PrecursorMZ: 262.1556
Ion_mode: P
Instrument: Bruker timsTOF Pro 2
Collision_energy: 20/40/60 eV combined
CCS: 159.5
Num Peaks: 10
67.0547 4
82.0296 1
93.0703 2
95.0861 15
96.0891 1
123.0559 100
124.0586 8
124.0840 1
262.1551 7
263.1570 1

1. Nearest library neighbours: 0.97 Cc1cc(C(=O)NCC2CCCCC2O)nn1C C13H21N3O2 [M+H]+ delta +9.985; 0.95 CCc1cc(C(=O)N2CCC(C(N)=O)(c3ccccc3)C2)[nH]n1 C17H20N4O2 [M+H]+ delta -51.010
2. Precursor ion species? [M+H-CH3OH]+
3. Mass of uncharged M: 293.1739
4. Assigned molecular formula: C15H23N3O3
5. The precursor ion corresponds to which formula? C14H20N3O2+
6. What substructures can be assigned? ester, amide, methoxy, pyrazole
7. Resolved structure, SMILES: COC(=O)C1CCCCCC1NC(=O)c1cn(C)nc1C
